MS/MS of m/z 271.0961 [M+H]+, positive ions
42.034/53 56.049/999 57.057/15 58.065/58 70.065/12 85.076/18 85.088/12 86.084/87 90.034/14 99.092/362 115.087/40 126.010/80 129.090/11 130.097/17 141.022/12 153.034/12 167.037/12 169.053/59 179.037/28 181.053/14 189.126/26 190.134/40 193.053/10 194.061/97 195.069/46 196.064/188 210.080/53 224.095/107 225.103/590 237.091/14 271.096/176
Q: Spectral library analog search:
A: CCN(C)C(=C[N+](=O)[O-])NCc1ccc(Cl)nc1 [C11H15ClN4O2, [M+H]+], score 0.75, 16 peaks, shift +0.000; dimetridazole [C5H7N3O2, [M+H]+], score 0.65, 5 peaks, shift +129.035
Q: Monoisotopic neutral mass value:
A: 270.0884
Q: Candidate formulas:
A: C14H16F2OS (-0.6 ppm), C11H15ClN4O2 (+1.7 ppm), C9H11FN6O3 (+4.3 ppm), C9H20ClN2O3P (-4.4 ppm); 17 CHNOPSFCl formulas within 5 ppm
Q: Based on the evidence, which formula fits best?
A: C11H15ClN4O2
Q: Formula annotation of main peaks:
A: 225.103 C11H16ClN3+, 224.095 C11H15ClN3+, 196.064 C9H11ClN3+, 99.092 C5H11N2+, 56.049 C3H6N+
Q: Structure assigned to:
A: Nitenpyram
Q: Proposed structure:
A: CCN(Cc1ccc(Cl)nc1)C(=C[N+](=O)[O-])NC
Q: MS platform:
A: Orbitrap ID-X
Q: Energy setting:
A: stepped or merged NCE 15/20/60
